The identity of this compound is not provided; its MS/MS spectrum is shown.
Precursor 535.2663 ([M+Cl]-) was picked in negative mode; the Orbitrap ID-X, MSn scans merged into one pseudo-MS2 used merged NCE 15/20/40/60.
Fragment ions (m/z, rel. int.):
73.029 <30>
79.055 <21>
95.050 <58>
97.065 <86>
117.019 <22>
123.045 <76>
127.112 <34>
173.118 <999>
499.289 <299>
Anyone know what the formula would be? C26H44O9. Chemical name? Mupirocin. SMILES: O=C(C=C(C)CC1OCC(CC2OC2C(C)C(C)O)C(O)C1O)OCCCCCCCCC(=O)O. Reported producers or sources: Pseudomonas fluorescens.
